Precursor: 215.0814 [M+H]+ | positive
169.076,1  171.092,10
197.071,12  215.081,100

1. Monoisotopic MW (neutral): 214.0742
2. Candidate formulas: C12H10N2O2 (-0.5 ppm), C9H14ClF3 (+2.4 ppm), C7H11ClN6 (+3.5 ppm), C7H13F3N2S (-4.8 ppm)
3. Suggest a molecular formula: C12H10N2O2
4. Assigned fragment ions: 197.071 C12H9N2O+, 171.092 C11H11N2+
5. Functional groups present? carboxylic acid, benzene ring, pyridine
6. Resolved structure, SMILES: Nc1c(C(=O)O)ccnc1-c1ccccc1
7. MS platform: Orbitrap ID-X
8. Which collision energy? 20% (normalized)
